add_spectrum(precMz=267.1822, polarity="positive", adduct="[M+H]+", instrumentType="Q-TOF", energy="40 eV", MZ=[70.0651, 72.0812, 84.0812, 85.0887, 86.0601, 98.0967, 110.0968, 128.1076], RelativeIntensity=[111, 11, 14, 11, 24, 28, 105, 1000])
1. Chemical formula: C13H22N4O2
2. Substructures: amide; tertiary amine; morpholine; pyrazole
3. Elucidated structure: Cc1cc(NC(=O)CN2CC(C)OCC2C)n(C)n1
